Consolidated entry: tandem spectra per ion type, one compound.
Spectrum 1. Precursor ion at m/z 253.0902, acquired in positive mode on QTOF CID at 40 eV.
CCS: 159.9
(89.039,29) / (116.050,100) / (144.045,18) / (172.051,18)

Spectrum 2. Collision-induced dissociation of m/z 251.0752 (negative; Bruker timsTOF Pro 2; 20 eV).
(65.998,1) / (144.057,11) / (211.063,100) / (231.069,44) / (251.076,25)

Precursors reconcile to 252.0829 from 253.0902 as [M+H]+, 252.0825 from 251.0752 as [M-H]-.
{"formula": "C11H10F2N4O", "fragments": "from the [M-H]- precursor, 231.069 C11H8FN4O-; 211.063 C11H7N4O-; 144.057 C8H6N3-", "smiles": "O=C(NCC(F)F)c1cc(-c2ccncc2)[nH]n1"}
